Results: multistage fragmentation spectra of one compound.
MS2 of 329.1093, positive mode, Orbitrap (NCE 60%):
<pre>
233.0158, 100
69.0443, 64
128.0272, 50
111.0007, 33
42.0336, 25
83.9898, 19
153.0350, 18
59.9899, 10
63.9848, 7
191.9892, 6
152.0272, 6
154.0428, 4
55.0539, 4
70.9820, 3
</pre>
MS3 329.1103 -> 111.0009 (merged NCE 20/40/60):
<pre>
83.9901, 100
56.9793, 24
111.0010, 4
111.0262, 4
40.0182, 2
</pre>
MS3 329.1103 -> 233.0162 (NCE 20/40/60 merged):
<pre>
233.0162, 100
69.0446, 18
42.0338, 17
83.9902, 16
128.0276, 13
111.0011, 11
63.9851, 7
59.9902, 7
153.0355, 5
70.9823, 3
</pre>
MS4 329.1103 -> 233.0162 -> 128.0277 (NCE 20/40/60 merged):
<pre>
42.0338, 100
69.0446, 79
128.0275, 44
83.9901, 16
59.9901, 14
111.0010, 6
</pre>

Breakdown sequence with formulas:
C13H21N4O2S2+ -(C7H12)-> C6H9N4O2S2+
ADDUCT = [M+H]+
FORMULA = C13H20N4O2S2
SMILES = Cc1nn2c(S(=O)(=O)NC3CCCCCC3)c(C)nc2s1
